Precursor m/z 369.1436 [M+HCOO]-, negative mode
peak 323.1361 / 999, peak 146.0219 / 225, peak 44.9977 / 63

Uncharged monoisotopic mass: 324.1449. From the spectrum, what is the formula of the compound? C17H19F3N2O. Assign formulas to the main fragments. 323.1361 C17H18F3N2O-, 146.0219 C6H3F3N-. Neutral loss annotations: CH2O2 (formic acid from the adduct) to 323.1361. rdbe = 8. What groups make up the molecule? urea; benzene ring; aryl fluoride. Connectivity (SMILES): O=C(Nc1ccc(F)c(F)c1F)NC12CC3CC(CC(C3)C1)C2. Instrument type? Orbitrap ID-X. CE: NCE 20%.
